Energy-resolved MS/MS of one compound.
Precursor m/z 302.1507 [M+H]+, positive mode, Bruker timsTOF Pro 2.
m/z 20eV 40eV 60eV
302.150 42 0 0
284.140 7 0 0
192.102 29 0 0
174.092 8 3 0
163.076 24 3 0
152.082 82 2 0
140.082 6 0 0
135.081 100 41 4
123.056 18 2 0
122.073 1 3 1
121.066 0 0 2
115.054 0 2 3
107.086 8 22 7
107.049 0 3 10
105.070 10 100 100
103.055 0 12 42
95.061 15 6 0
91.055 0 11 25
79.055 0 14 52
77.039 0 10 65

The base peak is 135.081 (C9H11O+) when the collision energy is low and 105.070 (C8H9+) when it is high.
- Molecular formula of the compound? C16H19N3O3
- Structure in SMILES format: Cc1ccc(OCC(=O)NCc2nc(C3CC3)no2)cc1C
